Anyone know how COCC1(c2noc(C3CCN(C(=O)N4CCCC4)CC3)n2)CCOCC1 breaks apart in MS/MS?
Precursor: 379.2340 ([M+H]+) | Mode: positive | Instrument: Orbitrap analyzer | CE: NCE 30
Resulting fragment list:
x:55.054; intensity:8; ion:C4H7+,
x:98.060; intensity:100; ion:C5H8NO+,
x:112.075; intensity:19; ion:C6H10NO+,
x:137.071; intensity:3; ion:C7H9N2O+,
x:140.070; intensity:14,
x:158.081; intensity:3,
x:169.097; intensity:3; ion:C8H13N2O2+,
x:197.091; intensity:3; ion:C9H13N2O3+,
x:209.128; intensity:4; ion:C11H17N2O2+,
x:276.134; intensity:9; ion:C14H18N3O3+,
x:379.234; intensity:5; ion:C19H31N4O4+
